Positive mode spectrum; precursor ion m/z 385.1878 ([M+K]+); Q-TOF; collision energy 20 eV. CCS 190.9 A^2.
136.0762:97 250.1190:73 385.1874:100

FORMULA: C20H30N2O3
PRECURSOR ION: C20H30KN2O3+
FRAGMENTS: 136.0762 C8H10NO+
SMILES: O=C(C1CCCN1C(=O)C12CC3CC(CC(C3)C1)C2)N1CCC(O)C1
